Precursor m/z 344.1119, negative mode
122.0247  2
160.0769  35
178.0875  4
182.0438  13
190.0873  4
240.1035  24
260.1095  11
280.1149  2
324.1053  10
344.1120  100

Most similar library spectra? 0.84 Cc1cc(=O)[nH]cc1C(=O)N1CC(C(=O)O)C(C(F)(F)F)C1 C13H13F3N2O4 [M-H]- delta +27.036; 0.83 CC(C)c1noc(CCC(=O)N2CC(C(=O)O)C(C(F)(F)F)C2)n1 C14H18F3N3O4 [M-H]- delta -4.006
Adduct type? [M-H]-
What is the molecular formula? C16H18F3NO4
Anyone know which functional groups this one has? carboxylic acid, amide, methoxy, benzene ring, pyrrolidine, trifluoromethyl
Predicted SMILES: COc1cccc(CCC(=O)N2CC(C(=O)O)C(C(F)(F)F)C2)c1
Molecule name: (3S,4S)-1-[3-(3-methoxyphenyl)propanoyl]-4-(trifluoromethyl)pyrrolidine-3-carboxylic acid
MS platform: Bruker timsTOF Pro 2
Collision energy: 20 eV
CCS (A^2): 171.1
